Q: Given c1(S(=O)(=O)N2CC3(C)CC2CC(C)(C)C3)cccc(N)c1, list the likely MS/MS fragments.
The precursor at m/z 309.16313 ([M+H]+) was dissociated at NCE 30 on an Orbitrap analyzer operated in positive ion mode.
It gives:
81.06973:51 <C6H9+>; 92.04941:19 <C6H6N+>; 95.08538:41 <C7H11+>; 110.05991:14; 137.13240:100 <C10H17+>; 156.01124:90 <C6H6NO2S+>; 185.03789:71 <C7H9N2O2S+>; 309.16334:28 <C16H25N2O2S+>
